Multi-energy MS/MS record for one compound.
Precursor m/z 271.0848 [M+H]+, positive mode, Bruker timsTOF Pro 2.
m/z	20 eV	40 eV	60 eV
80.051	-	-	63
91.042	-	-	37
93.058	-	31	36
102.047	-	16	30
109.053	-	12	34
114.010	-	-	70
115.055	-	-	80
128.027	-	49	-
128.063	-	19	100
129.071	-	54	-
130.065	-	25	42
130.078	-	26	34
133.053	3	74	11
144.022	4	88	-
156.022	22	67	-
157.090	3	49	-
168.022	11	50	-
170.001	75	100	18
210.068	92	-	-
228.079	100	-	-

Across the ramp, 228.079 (C11H15ClNO2+) is the base peak at the low end and 128.063 (C10H8+) at the high end.
{"fragments": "228.079 C11H15ClNO2+, 210.068 C11H13ClNO+, 170.001 C7H5ClNO2+, 168.022 C8H7ClNO+, 157.090 C11H11N+, 156.022 C7H7ClNO+, 144.022 C6H7ClNO+, 130.078 C10H10+", "formula": "C12H15ClN2O3", "smiles": "NC(=O)Nc1cc(Cl)ccc1OCC1CCOC1"}
